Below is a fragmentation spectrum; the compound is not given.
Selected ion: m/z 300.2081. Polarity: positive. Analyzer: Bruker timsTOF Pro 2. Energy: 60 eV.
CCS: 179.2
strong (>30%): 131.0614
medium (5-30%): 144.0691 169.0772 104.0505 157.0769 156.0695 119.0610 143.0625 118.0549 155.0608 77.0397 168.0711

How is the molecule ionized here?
[M+H]+
From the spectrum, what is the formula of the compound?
C18H25N3O
Substructures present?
alcohol, tertiary amine, pyridine, piperidine
Output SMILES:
C=CCCC(O)CN1CCCC(c2c[nH]c3ncccc23)C1
